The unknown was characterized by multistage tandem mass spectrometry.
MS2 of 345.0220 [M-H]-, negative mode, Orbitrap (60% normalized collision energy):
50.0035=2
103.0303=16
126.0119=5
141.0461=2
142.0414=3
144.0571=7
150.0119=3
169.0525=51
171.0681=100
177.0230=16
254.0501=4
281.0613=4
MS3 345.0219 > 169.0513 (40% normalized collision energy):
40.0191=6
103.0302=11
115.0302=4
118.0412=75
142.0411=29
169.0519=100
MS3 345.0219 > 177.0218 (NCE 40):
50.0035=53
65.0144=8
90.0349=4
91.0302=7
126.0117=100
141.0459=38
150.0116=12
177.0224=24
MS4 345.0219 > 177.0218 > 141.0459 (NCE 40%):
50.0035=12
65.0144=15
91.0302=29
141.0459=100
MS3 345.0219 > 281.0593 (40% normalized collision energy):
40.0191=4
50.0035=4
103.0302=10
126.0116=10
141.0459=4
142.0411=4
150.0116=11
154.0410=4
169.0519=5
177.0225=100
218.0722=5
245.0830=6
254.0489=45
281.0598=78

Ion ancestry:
C15H10ClN4O2S- -(C6H5ClO2S)-> C9H5N4-
formula	C15H11ClN4O2S
smiles	O=S(=O)(Nc1ccc(-c2cncnc2)cn1)c1cccc(Cl)c1
